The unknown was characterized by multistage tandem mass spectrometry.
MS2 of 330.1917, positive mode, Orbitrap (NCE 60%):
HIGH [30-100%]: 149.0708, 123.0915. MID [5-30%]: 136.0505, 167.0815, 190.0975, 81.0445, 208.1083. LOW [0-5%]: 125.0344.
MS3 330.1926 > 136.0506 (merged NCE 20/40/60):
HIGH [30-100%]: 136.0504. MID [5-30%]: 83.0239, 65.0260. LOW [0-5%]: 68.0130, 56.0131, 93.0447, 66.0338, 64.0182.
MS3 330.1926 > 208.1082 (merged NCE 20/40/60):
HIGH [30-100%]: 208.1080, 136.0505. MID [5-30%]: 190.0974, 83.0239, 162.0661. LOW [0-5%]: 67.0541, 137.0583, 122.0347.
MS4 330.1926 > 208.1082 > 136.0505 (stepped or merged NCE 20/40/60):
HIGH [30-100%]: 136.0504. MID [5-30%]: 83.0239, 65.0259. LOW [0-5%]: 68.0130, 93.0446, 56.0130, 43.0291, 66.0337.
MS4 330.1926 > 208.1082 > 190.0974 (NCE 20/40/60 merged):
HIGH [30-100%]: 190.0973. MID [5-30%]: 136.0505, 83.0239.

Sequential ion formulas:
C17H24N5O2+ -(C11H18N2O)-> C6H6N3O+
C17H24N5O2+ -(C7H10N2)-> C10H14N3O2+ -(C4H8O)-> C6H6N3O+
C17H24N5O2+ -(C7H10N2)-> C10H14N3O2+ -(H2O)-> C10H12N3O+
Ion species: [M+H]+. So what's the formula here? C17H23N5O2. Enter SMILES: Cn1nc(C2CCCOC2)cc1NC(=O)c1cnc2n1CCCC2. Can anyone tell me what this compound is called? N-[1-methyl-3-(oxan-3-yl)-1H-pyrazol-5-yl]-5H,6H,7H,8H-imidazo[1,2-a]pyridine-3-carboxamide.
